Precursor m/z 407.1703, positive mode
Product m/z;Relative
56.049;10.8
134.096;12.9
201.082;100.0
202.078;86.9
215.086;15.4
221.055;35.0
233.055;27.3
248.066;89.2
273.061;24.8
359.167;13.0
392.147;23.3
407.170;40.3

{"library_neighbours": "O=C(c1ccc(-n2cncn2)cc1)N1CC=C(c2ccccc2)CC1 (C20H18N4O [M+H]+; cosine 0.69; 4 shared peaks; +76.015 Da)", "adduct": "[M+H]+", "neutral_mass": "406.1627", "candidate_formulas": "C23H23FN4S (+0.7 ppm), C11H23F4N8O2P (+3.1 ppm), C16H27ClF4N2O3 (-4.0 ppm), C20H29F3OS2 (+4.5 ppm), C17H25ClF6N2 (+4.9 ppm); 73 CHNOPSFCl formulas within 5 ppm", "formula": "C23H23FN4S", "precursor_ion": "C23H24FN4S+", "smiles": "CCc1cc(Nc2nc(-c3ccc(-n4cnc(C)c4)c(F)c3)cs2)c(C)cc1C", "instrument": "Orbitrap ID-X", "collision_energy": "NCE 60%"}
